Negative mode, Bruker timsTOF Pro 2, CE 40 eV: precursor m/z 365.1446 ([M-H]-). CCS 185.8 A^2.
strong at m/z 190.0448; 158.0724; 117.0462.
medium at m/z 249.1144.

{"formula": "C20H22N4OS", "precursor_ion": "C20H21N4OS-", "fragments": "190.0448 C9H8N3S-, 158.0724 C9H8N3-", "groups": "amide, thioether, benzene ring", "smiles": "Cc1nnc(SC(C(=O)Nc2ccccc2)C(C)C)n1-c1ccccc1"}
